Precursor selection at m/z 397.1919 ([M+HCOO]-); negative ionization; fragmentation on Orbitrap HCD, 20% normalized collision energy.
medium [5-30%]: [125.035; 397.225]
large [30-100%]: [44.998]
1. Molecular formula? C17H28N4O2S
